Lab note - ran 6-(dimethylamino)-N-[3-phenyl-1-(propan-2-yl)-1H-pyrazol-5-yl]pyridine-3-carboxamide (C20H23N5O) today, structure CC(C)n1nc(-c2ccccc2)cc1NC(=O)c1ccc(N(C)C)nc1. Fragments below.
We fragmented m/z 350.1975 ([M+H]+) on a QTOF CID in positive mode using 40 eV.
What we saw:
mz,norm. int.,Annotation
290.1398,0.08,C17H16N5+
186.0664,0.04,C10H8N3O+
149.0713,1.00,C8H9N2O+
123.0919,0.29,C7H11N2+
121.0765,0.03,C7H9N2+
108.0688,0.02,C6H8N2+
94.0654,0.05,C6H8N+
